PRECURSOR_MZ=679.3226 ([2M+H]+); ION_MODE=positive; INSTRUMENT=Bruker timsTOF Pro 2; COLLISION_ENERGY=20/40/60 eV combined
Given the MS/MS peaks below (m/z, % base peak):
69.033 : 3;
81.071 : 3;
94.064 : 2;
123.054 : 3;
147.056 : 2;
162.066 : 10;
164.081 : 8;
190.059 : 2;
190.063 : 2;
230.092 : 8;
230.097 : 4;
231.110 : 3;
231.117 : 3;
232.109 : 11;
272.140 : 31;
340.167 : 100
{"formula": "C19H21N3O3", "fragments": "340.167 C19H22N3O3+, 272.140 C15H18N3O2+, 232.109 C12H14N3O2+, 230.092 C12H12N3O2+, 164.081 C8H10N3O+, 162.066 C8H8N3O+", "smiles": "c1cc(NC(=O)C2CC=CCC2)ccc1OCc1noc(C2CC2)n1"}
